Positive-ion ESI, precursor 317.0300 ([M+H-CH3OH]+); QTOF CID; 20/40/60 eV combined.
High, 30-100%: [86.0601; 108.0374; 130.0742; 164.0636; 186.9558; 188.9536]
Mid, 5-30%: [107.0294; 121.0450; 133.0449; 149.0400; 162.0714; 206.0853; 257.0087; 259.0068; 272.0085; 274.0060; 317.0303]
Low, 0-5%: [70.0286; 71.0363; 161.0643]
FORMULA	C13H18BrFN2O3
SMILES	c1(Br)ccc(F)c(CN(CC(N)=O)CC(OC)OC)c1
